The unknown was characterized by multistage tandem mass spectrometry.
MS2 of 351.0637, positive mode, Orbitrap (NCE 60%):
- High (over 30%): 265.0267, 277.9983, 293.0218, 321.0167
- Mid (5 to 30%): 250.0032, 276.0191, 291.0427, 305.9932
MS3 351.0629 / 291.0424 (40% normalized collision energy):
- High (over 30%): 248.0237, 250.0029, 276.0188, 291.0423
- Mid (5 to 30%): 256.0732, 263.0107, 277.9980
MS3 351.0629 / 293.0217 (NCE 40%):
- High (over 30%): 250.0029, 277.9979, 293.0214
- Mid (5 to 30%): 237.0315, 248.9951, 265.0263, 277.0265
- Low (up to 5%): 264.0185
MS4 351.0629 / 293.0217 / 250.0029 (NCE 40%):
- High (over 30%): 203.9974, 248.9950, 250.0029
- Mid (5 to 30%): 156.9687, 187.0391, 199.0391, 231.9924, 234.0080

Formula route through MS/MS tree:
C17H16ClO6+, minus C2H4O2 gives C15H12ClO4+
C17H16ClO6+, minus C3H6O gives C14H10ClO5+, minus C2H3O gives C12H7ClO4+
ADDUCT: [M+H]+
FORMULA: C17H15ClO6
NAME: Dehydrogriseofulvin
SMILES: COC1=CC(=O)C=C(C)C12Oc1c(Cl)c(OC)cc(OC)c1C2=O
REPORTED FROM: Penicillium concentricum
